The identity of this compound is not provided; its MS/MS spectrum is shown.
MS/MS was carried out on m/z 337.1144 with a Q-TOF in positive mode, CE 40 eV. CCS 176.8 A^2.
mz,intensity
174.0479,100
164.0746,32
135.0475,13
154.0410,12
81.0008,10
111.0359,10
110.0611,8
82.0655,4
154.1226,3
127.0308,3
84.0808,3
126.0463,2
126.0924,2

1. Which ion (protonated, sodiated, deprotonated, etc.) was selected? [M+H]+
2. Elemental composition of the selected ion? C12H19F2N4O3S+
3. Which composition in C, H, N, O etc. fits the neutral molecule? C12H18F2N4O3S
4. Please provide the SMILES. CC1CN(C(=O)Nc2cnn(CC(F)F)c2)CCS(=O)(=O)C1
